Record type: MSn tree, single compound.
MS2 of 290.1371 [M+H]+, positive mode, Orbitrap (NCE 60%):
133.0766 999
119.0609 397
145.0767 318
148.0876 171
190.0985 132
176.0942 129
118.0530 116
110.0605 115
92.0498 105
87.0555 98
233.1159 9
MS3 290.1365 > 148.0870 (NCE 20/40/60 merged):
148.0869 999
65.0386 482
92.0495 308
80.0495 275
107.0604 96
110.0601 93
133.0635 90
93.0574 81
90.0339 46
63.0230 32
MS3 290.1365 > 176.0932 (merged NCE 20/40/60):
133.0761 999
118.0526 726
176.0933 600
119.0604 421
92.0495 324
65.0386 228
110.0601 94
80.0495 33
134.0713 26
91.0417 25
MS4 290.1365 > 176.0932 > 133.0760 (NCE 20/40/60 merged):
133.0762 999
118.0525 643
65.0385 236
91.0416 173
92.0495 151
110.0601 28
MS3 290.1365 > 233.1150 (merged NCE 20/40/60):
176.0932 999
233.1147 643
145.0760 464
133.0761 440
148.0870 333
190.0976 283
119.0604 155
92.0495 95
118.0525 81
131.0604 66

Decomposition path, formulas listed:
C12H16N7O2+ -(C4H6N2O2)-> C8H10N5+ -(HN3)-> C8H9N2+
C12H16N7O2+ -(C2H3NO)-> C10H13N6O+
1. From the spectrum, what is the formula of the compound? C12H15N7O2
2. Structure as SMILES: Cn1nnnc1-c1cccc(NC(=O)CNC(=O)CN)c1
